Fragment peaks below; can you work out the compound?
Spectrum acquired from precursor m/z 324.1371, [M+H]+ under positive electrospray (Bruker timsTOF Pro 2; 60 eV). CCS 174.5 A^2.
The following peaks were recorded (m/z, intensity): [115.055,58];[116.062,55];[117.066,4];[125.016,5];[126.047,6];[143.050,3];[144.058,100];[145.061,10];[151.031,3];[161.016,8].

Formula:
C17H22ClNO3
Connectivity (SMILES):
N1(C(=O)C2CC2c2cccc(Cl)c2)CCOC(C)(COC)C1
